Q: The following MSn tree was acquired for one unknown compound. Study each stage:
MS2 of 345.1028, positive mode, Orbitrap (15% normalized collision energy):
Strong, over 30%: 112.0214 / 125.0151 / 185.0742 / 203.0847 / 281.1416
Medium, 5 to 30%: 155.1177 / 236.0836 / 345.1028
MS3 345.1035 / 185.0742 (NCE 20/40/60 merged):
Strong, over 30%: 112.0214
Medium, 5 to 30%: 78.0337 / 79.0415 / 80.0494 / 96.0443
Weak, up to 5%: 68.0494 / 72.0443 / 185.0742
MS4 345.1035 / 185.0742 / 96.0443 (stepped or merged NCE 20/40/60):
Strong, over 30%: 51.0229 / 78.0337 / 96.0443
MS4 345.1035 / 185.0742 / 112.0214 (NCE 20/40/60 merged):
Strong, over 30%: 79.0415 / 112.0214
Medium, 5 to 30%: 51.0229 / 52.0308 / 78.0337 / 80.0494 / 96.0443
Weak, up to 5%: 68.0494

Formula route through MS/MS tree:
C15H22ClN2O3S+, minus C7H9ClO2 gives C8H13N2OS+, minus C3H7NS gives C5H6NO+
C15H22ClN2O3S+, minus C7H9ClO2 gives C8H13N2OS+, minus C3H7NO gives C5H6NS+
1. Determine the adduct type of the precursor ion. [M+H]+
2. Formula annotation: C15H21ClN2O3S
3. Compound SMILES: CN(C)C(=O)C1CCN(S(=O)(=O)Cc2ccc(Cl)cc2)CC1
